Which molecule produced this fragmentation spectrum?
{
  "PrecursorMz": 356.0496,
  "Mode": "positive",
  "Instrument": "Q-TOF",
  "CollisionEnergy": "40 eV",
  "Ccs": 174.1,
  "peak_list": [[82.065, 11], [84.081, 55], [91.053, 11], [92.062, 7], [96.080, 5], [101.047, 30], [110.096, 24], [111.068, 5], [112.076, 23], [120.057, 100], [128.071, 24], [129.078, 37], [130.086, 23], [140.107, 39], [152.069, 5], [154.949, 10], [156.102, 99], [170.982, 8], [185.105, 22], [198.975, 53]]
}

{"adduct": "[M+H]+", "formula": "C15H18BrNO4", "smiles": "CC(Oc1cccc(Br)c1)C(=O)N1CCC(C)(C(=O)O)C1", "name": "1-[2-(3-bromophenoxy)propanoyl]-3-methylpyrrolidine-3-carboxylic acid"}
